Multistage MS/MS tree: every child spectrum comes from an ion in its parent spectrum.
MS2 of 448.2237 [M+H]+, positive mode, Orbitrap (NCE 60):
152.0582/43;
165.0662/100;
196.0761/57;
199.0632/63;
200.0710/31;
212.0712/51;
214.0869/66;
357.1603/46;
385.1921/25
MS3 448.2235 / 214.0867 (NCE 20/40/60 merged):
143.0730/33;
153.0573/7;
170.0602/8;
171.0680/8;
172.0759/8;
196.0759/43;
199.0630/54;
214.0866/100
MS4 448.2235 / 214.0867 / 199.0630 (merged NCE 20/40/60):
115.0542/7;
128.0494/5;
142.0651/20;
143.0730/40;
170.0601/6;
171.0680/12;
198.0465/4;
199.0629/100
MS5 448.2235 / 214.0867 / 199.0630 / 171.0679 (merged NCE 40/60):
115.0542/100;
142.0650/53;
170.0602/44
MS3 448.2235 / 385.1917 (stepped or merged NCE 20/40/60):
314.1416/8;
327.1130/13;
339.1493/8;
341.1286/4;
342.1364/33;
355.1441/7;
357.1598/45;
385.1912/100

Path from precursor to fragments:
C26H30N3O4+, minus C13H18N2O2 gives C13H12NO2+, minus CH3 gives C12H9NO2+, minus CO gives C11H9NO+
C26H30N3O4+, minus CH5NO2 gives C25H25N2O2+
Deduce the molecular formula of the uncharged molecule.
C26H29N3O4
Annotated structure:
CC1(C)C=Cc2c(ccc3c2N=C2C3(O)CC34NC(=O)C5(CCCN5C3=O)CC4C2(C)C)O1
What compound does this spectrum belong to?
Taichunamide H
Has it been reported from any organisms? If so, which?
Aspergillus versicolor
